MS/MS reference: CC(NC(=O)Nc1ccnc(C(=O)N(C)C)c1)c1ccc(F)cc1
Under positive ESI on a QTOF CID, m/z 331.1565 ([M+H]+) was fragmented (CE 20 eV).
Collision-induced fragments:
93.0453	3	C5H5N2+
121.0405	5
166.0983	100
192.0778	41	C9H10N3O2+
209.1042	6	C9H13N4O2+
331.1566	76	C17H20FN4O2+
CCS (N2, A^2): 180.3
